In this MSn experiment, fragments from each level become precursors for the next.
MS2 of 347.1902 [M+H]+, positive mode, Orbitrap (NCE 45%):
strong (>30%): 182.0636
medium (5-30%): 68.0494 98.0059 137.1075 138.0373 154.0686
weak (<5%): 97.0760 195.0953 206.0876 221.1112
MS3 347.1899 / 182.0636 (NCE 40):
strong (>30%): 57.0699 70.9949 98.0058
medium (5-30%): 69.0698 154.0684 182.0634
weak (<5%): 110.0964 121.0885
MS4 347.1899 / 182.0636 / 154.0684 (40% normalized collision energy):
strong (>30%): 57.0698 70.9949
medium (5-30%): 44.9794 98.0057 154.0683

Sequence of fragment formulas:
C18H27N4OS+, minus C9H15N3 gives C9H12NOS+, minus CO gives C8H12NS+
1. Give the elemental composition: C18H26N4OS
2. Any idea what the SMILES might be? Cc1nc(C(C)(C)C)sc1C(=O)N(C)Cc1cnc(C(C)C)nc1
